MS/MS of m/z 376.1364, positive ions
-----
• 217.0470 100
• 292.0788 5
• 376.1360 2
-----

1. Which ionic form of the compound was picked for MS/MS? [M+H]+
2. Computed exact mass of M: 375.1282
3. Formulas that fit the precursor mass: C20H19F2NO4 (+2.4 ppm), C16H18FN7OS (+3.6 ppm), C20H23Cl2N3 (+5.9 ppm), C14H24F3NO5S (-9.6 ppm); 99 CHNOPSFCl formulas within 10 ppm
4. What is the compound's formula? C20H19F2NO4
5. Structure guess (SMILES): O=C(O)CN(C(=O)c1ccc(-c2ccc(F)cc2)cc1F)C1CCOCC1
6. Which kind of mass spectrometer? Bruker timsTOF Pro 2
7. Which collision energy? 20 eV
8. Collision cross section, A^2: 187.8
